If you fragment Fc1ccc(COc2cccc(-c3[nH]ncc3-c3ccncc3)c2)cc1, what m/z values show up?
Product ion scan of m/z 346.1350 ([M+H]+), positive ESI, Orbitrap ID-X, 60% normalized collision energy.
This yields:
109.045; 58 | 183.079; 31 | 194.072; 21 | 208.087; 999 | 209.095; 358 | 236.082; 328 | 237.090; 190
